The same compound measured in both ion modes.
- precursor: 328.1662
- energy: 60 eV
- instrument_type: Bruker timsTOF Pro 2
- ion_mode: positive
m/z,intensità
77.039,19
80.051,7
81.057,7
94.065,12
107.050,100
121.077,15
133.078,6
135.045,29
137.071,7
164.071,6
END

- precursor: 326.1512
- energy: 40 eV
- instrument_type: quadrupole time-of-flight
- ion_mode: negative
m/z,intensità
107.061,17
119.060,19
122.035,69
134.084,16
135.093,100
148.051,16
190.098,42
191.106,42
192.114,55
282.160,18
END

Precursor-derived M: 327.1589 from 328.1662 as [M+H]+, 327.1585 from 326.1512 as [M-H]-.
Question: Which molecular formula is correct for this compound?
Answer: C18H21N3O3
Question: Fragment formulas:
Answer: from the [M+H]+ precursor, 164.071 C9H10NO2+, 135.045 C8H7O2+, 121.077 C7H9N2+, 107.050 C7H7O+, 77.039 C6H5+
Question: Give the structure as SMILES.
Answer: Cc1ncc(C(=O)N(C)Cc2ccc(C(=O)O)cc2)c(C(C)C)n1
